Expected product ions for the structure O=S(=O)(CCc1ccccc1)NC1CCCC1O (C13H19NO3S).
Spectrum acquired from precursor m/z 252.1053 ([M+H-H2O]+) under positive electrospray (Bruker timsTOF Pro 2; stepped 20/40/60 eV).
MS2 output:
- tall [> 30 %]: 105.0705 [C8H9+]
- medium [5–30 %]: 77.0393 [C6H5+]	103.0547 [C8H7+]	79.0552 [C6H7+]	188.1438
- short [≤ 5 %]: 169.0330 [C8H9O2S+]
Collision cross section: 151.3
